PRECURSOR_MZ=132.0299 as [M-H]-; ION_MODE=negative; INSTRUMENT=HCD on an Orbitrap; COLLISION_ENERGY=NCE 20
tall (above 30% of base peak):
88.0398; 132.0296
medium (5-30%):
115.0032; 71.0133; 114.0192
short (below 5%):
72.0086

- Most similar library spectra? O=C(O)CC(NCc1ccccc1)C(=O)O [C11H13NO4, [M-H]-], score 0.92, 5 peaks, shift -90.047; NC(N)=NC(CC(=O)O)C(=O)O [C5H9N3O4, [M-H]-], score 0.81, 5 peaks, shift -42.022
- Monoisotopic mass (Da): 133.0375
- Composition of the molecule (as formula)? C4H7NO4
- What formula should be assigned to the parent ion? C4H6NO4-
- SMILES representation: NC(CC(=O)O)C(=O)O
- Reported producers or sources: Caenorhabditis elegans, Homo sapiens, Escherichia coli and others
